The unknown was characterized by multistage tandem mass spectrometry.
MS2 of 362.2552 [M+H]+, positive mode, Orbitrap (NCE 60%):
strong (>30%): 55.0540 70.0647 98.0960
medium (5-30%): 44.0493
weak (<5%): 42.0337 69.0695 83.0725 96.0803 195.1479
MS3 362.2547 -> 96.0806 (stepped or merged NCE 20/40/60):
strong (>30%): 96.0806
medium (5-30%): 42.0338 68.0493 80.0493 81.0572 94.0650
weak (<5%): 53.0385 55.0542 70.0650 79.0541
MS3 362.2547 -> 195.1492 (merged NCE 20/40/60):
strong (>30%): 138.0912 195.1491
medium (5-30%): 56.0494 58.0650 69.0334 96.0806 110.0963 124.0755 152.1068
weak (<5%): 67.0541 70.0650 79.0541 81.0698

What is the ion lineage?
C19H32N5O2+ -(C13H22N4O2)-> C6H10N+
C19H32N5O2+ -(C8H13N3O)-> C11H19N2O+
Which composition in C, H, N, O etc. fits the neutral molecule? C19H31N5O2. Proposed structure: CN1CCC(N2CCC(CCNC(=O)c3ccc(C(N)=O)[nH]3)CC2)CC1.
